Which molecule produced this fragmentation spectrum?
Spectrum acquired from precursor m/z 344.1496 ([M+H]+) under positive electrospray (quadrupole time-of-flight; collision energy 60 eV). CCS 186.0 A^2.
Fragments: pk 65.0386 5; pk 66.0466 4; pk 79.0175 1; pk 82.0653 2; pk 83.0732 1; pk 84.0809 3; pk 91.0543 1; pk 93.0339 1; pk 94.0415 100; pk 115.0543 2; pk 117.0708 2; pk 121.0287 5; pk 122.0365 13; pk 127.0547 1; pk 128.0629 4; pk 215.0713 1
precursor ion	C19H22NO5+
fragments	128.0629 C10H8+; 122.0365 C7H6O2+; 121.0287 C7H5O2+; 94.0415 C6H6O+; 84.0809 C5H10N+; 66.0466 C5H6+; 65.0386 C5H5+
formula	C19H21NO5
smiles	Cc1oc(C(=O)N2CCC(C)(C(=O)O)C2)cc1COc1ccccc1
name	3-methyl-1-[5-methyl-4-(phenoxymethyl)furan-2-carbonyl]pyrrolidine-3-carboxylic acid
